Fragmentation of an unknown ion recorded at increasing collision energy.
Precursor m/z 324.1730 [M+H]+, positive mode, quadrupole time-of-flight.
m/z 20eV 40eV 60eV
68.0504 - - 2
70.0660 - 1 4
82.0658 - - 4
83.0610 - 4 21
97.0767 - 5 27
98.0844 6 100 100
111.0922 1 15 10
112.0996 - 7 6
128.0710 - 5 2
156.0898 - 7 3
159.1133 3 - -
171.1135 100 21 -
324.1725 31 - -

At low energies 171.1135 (C8H15N2O2+) dominates the spectrum; 98.0844 (C5H10N2+) does so at high energies.
- Can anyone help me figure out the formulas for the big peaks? 171.1135 C8H15N2O2+, 111.0922 C6H11N2+, 98.0844 C5H10N2+, 97.0767 C5H9N2+, 83.0610 C4H7N2+
- Top-ranked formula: C16H22FN3O3
- Suggested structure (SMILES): COC(=O)CN1CCN(CCC(=O)Nc2cccc(F)c2)CC1
